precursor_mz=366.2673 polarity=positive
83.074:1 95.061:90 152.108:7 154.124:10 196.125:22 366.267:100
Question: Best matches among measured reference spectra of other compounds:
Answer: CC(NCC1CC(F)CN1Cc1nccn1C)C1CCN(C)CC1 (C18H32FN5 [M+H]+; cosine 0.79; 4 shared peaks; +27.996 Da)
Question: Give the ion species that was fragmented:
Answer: [M+H]+
Question: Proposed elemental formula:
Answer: C19H32FN5O
Question: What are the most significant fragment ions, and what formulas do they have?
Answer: 196.125 C10H15FN3+, 154.124 C9H16NO+, 152.108 C9H14NO+
Question: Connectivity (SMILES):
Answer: Cn1cc(CN2CC(F)CC2CNC2CCN(C3CCOC3)CC2)cn1
Question: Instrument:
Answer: Bruker timsTOF Pro 2
Question: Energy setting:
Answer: 20/40/60 eV combined
Question: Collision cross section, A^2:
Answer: 183.1
